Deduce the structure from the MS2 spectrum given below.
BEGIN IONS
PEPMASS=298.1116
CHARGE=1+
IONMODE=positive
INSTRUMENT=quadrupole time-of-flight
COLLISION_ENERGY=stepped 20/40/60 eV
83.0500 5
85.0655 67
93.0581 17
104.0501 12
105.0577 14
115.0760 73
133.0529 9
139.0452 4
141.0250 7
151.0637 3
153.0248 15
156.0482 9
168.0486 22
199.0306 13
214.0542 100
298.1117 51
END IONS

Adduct [M+H]+ -> M = 298.1116 - 1.0073 = 297.1043 Da
29 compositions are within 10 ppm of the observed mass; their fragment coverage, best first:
C14H19NO4S +2.8 ppm, 98%
C8H20N5O3PS +6.3 ppm, 92%
C12H13F2N5O2 +2.0 ppm, 83%
Of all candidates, C14H19NO4S explains the product ions best (+2.8 ppm, RDBE 6).
Fragment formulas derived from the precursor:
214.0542 C9H12NO3S+, loss of C5H8O
168.0486 C8H10NOS+, loss of C6H10O3
153.0248 C7H7NOS+, loss of C7H13O3
115.0760 C6H11O2+, loss of C8H9NO2S
105.0577 C7H7N+, loss of C7H13O4S
93.0581 C6H7N+, loss of C8H13O4S
85.0655 C5H9O+, loss of C9H11NO3S
Likely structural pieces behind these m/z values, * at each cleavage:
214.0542 *OCC(=O)Nc1cccc(S(C)=O)c1
153.0248 *Nc1cccc(S(C)=O)c1
115.0760 *COCC1CCCO1
93.0581 *Nc1cccc(*)c1
The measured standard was N-(3-methanesulfinylphenyl)-2-[(oxolan-2-yl)methoxy]acetamide (C14H19NO4S), SMILES CS(=O)c1cccc(NC(=O)COCC2CCCO2)c1.
